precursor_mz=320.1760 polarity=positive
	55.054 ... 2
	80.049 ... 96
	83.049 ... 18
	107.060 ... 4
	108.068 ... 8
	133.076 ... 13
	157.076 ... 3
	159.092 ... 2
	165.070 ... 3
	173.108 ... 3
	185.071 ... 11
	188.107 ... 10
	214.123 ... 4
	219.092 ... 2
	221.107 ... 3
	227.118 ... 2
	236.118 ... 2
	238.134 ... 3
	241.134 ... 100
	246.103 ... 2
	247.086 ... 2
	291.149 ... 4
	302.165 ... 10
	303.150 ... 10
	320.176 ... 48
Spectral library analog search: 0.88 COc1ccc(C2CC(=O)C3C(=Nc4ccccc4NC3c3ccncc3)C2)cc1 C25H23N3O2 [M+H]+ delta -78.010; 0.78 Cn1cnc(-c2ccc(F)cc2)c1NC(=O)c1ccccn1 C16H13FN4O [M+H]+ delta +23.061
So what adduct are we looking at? [M+H]+
Formula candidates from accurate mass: C20H21N3O (+0.8 ppm), C8H24F2N7O2P (-3.1 ppm), C10H22FN9S (-4.9 ppm); 13 CHNOPSFCl formulas within 5 ppm
What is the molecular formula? C20H21N3O
Present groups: ketone, aniline nitrogen, benzene ring, pyridine
Structure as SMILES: CC1(C)CC(=O)C2=C(C1)Nc1ccccc1NC2c1ccccn1
Which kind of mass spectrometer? Orbitrap ID-X
Energy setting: NCE 45
